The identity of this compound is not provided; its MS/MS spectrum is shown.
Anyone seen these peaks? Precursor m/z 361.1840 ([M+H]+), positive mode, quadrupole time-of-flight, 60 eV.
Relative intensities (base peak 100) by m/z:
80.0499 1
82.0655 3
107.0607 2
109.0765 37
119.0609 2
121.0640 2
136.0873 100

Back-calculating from [M+H]+, 361.1840 - 1.0073 yields a neutral mass of 360.1767 Da.
Taking C19H22F2N4O from the 62 candidates at 10 ppm (+1.5 ppm error, RDBE 10).
Which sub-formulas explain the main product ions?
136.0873 C7H10N3+, loss of C12H13F2NO
109.0765 C6H9N2+, loss of C13H14F2N2O
Compound: Cn1ncc2c1CCNC2C(=O)N1CCC(c2ccc(F)cc2F)CC1; Formula: C19H22F2N4O
